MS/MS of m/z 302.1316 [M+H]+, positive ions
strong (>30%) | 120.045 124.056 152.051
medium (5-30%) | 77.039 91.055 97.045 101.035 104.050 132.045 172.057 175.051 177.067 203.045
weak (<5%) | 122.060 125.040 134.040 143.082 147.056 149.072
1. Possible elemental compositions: C13H17F2N3O3 (+1.7 ppm), C16H19N3OS (-1.9 ppm), C10H18F3N3O4 (-2.0 ppm), C11H14F3N7 (-6.5 ppm), C21H16FN (-7.8 ppm); 31 CHNOPSFCl formulas within 10 ppm
2. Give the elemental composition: C13H17F2N3O3
3. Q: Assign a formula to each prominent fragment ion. 203.045 C10H7N2O3+, 172.057 C8H8F2NO+, 143.082 C6H11N2O2+, 124.056 C7H7FN+, 101.035 C3H5N2O2+, 91.055 C7H7+
4. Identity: 1-(2-{[2-(difluoromethoxy)phenyl]amino}acetyl)-3-(propan-2-yl)urea
5. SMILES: CC(C)NC(=O)NC(=O)CNc1ccccc1OC(F)F
6. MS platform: Bruker timsTOF Pro 2
7. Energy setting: 40 eV
8. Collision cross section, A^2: 168.7
